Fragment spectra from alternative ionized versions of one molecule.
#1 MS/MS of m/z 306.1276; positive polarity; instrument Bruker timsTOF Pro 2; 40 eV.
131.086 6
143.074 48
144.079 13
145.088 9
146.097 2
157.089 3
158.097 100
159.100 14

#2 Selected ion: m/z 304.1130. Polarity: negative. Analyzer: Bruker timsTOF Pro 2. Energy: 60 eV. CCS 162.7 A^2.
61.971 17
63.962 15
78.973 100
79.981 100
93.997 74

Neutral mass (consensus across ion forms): 305.1203 from 306.1276 as [M+H]+, 305.1203 from 304.1130 as [M-H]-
- Neutral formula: C15H19N3O2S
- Fragmentation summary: from the [M+H]+ precursor, 158.097 C11H12N+; 157.089 C11H11N+; 145.088 C10H11N+; 143.074 C10H9N+
- Give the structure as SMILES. Cc1cccc2c(CCNS(=O)(=O)CCCC#N)c[nH]c12
